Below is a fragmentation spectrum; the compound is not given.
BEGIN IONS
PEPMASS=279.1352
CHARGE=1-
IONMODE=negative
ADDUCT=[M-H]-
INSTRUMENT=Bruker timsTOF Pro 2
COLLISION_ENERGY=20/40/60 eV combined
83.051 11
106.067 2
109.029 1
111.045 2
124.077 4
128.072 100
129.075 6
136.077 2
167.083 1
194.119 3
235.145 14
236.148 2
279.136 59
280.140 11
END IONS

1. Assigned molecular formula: C14H20N2O4
2. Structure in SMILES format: Cc1noc(C)c1C(C)C(=O)NC(C)(C(=O)O)C1CC1
